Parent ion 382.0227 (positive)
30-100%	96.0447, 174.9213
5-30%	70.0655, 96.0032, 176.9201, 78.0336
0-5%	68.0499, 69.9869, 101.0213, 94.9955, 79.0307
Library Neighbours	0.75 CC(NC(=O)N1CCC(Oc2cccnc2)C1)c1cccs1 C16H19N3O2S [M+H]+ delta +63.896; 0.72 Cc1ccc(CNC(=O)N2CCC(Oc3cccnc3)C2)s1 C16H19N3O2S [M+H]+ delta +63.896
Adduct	[M+H]+
Neutral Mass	381.0147
Formula	C15H16BrN3O2S
Groups	urea, pyridine, pyrrolidine, thiophene, aryl bromide
Smiles	c1c(Br)csc1CNC(=O)N1CCC(Oc2ccncc2)C1
Instrument	Bruker timsTOF Pro 2
Collision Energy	60 eV
Ccs	171.8
